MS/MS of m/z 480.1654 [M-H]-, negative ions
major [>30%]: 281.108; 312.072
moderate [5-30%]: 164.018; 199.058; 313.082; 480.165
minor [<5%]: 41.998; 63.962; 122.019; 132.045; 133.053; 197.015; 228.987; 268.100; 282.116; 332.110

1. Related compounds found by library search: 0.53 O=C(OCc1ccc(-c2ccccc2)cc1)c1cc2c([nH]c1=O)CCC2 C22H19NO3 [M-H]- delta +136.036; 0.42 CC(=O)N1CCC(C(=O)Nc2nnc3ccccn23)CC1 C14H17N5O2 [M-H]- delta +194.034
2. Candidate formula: C27H31NO3S2
3. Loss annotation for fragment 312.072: C13H12
4. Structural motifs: amide, sulfonamide, thioether, benzene ring
5. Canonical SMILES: c1cc(-c2ccccc2)ccc1CSCc1ccc(C(=O)NS(=O)(=O)CCCCCC)cc1
6. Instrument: Orbitrap ID-X
7. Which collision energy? NCE 45%
